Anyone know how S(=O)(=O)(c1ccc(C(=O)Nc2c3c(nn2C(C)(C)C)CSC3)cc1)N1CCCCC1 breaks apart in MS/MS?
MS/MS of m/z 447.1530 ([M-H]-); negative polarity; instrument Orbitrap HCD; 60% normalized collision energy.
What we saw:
- 121.9935 (rel. int. 12)
- 148.0430 (rel. int. 16)
- 166.0071 (rel. int. 100)
- 243.0461 (rel. int. 69)
- 258.0333 (rel. int. 10)
- 270.0930 (rel. int. 24)
- 284.0423 (rel. int. 12)
- 292.0755 (rel. int. 9)
- 299.1088 (rel. int. 89)
- 331.0984 (rel. int. 26)
- 391.0896 (rel. int. 95)
- 447.1549 (rel. int. 15)
